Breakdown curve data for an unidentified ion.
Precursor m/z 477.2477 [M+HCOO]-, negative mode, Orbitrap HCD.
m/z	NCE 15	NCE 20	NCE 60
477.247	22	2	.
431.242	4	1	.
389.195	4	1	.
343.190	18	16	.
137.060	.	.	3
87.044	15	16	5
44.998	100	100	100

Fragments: 343.190 C21H27O4-, 44.998 CHO2-
Formula: C25H36O6
Class: Lipids and lipid-like molecules > Steroids and steroid derivatives > Hydroxysteroids
Smiles: CCCC(=O)OC1(C(=O)CO)CCC2C3CCC4=CC(=O)CCC4(C)C3C(O)CC21C
Name: hydrocortisone butyrate
